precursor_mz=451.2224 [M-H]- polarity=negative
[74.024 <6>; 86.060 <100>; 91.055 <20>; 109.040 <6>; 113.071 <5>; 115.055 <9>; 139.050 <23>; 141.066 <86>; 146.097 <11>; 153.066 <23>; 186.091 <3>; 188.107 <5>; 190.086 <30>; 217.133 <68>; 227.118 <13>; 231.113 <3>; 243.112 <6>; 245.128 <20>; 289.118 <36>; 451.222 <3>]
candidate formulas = C17H37ClF3N4O2P (+0.4 ppm), C26H32N2O5 (-3.2 ppm), C28H34FO2P (+3.6 ppm), C25H38FO2PS (-3.8 ppm); 71 CHNOPSFCl formulas within 5 ppm
formula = C26H32N2O5
fragments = 289.118 C15H17N2O4-; 245.128 C14H17N2O2-; 217.133 C13H17N2O-; 190.086 C11H12NO2-; 153.066 C7H9N2O2-; 141.066 C6H9N2O2-; 139.050 C6H7N2O2-; 86.060 C4H8NO-
class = Peptidomimetics / Peptoid-peptide hybrids
smiles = CCOC(=O)C(CCc1ccccc1)NC(C)C(=O)N(CC(=O)O)C1Cc2ccccc2C1
name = Delapril
instrument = Orbitrap ID-X
collision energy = NCE 30%
